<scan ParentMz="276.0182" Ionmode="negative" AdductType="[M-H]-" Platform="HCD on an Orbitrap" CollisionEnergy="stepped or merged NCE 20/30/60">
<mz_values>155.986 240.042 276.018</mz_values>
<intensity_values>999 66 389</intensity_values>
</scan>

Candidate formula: C12H8ClN3O3
Formula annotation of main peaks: 240.042 C12H6N3O3-, 155.986 C6H3ClNO2-
Degree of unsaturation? 10
Substructures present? amide, nitro, benzene ring, pyridine, aryl chloride
Report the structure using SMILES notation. c1cc(NC(=O)c2cc([N+](=O)[O-])ccc2Cl)ccn1
